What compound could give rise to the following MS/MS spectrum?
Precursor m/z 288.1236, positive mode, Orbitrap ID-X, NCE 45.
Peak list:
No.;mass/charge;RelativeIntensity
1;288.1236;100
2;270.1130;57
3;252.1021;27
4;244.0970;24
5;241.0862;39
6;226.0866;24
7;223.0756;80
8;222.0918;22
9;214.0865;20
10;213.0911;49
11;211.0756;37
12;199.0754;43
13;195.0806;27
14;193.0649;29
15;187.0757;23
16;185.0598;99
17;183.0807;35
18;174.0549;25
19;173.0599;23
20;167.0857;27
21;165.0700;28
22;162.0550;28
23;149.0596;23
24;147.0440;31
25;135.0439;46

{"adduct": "[M+H]+", "formula": "C16H17NO4", "smiles": "OC1C=C2C3CN(Cc4cc5c(cc43)OCO5)C2CC1O", "name": "Hippagine", "reported_from": "Pancratium maritimum, Pancratium canariense, Pancratium sickenbergeri and 1 more"}
